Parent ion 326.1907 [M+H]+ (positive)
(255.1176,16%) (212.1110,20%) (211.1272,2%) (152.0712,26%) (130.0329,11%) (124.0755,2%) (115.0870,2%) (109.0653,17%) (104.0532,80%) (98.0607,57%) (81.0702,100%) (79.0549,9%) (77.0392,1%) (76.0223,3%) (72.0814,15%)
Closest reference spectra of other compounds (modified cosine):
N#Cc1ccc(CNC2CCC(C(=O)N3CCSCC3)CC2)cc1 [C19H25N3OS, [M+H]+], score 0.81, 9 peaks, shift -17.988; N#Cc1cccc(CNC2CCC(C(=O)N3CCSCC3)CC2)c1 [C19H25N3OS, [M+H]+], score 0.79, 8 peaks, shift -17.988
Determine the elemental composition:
C16H27N3O2S
Q: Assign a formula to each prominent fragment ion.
255.1176 C12H19N2O2S+, 212.1110 C11H18NOS+, 152.0712 C8H10NO2+, 109.0653 C7H9O+, 104.0532 C4H10NS+, 98.0607 C5H8NO+, 81.0702 C6H9+, 72.0814 C4H10N+
Which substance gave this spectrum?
N-[4-(thiomorpholine-4-carbonyl)cyclohexyl]pyrrolidine-1-carboxamide
Q: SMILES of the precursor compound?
O=C(NC1CCC(C(=O)N2CCSCC2)CC1)N1CCCC1
MS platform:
Bruker timsTOF Pro 2
Collision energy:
40 eV
CCS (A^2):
180.3
